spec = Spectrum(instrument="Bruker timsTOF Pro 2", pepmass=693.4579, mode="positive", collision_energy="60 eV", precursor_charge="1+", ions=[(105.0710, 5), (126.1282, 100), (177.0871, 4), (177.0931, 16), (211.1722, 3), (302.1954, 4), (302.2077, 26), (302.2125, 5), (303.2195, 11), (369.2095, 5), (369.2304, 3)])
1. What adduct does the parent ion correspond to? [2M+H]+
2. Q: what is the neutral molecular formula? C20H30N2O3
3. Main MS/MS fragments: 302.2125 C19H28NO2+; 177.0931 C11H13O2+; 126.1282 C8H16N+; 105.0710 C8H9+
4. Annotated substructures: amide; benzene ring
5. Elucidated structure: Cc1ccc(OCCC(=O)NC2(C(N)=O)CCC(C)(C)CC2)cc1C
